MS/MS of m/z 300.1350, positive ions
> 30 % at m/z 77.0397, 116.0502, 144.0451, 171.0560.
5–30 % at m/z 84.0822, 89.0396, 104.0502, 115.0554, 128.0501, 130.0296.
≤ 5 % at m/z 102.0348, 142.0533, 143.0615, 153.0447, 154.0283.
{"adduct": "[M+H]+", "candidate_formulas": "C16H17N3O3 (+2.4 ppm), C13H24ClF2NS (-2.9 ppm), C14H14FN7 (-5.8 ppm), C11H23F2N3S2 (-8.1 ppm); 31 CHNOPSFCl formulas within 10 ppm", "formula": "C16H17N3O3", "precursor_ion": "C16H18N3O3+", "smiles": "O=C(O)C1CCCN(C(=O)c2c[nH]nc2-c2ccccc2)C1", "instrument": "Bruker timsTOF Pro 2", "collision_energy": "60 eV", "ccs": "166.8"}
